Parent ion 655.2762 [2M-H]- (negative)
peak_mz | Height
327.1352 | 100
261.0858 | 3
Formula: C18H20N2O4
Instrument: Bruker timsTOF Pro 2
Collision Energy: 20 eV
Ccs: 246.2
